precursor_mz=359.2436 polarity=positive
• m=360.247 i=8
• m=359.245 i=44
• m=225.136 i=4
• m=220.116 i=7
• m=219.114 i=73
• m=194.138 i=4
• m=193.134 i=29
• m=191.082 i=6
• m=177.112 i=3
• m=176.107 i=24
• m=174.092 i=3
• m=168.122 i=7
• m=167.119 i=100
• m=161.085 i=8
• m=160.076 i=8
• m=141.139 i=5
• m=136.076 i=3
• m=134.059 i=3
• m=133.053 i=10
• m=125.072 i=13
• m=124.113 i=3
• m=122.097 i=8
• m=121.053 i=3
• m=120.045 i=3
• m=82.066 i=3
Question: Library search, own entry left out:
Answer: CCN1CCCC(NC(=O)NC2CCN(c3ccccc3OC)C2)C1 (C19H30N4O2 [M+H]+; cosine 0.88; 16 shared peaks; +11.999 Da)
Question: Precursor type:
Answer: [M+H]+
Question: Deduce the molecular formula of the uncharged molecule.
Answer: C20H30N4O2
Question: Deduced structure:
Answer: COc1ccccc1N1CCC(NC(=O)NCC2CCN(C3CC3)C2)C1
Question: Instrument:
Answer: Bruker timsTOF Pro 2
Question: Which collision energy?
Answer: 20/40/60 eV combined
Question: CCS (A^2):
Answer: 185.5
